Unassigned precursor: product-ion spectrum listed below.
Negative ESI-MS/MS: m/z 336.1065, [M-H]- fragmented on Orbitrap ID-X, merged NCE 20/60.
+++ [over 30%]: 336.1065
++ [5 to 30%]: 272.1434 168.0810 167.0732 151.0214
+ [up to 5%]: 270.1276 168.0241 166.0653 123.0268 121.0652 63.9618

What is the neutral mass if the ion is [M-H]-? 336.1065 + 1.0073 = 337.1138 Da.
A 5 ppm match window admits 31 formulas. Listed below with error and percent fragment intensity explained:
C11H21FN5O2PS 0.0 ppm, 100%
C20H19NO2S +0.4 ppm, 100%
C10H17F2N7O2S +1.6 ppm, 91%
C17H20FNO3S -3.0 ppm, 88%
Tied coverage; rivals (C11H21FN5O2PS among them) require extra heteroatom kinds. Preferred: C20H19NO2S, +0.4 ppm, RDBE 12.
Top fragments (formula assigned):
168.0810 C12H10N-, loss of C8H8O2S
167.0732 C12H9N-, loss of C8H9O2S
166.0653 C12H8N-, loss of C8H10O2S
151.0214 C8H7OS-, loss of C12H11NO
Which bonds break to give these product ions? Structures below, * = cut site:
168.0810 *Nc1ccc(-c2ccccc2)cc1
167.0732 *Nc1ccc(-c2ccccc2)cc1
166.0653 *Nc1ccc(-c2ccccc2)cc1
Final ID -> Cc1ccc(S(=O)(=O)Nc2ccc(-c3ccccc3)cc2)c(C)c1 | C20H19NO2S
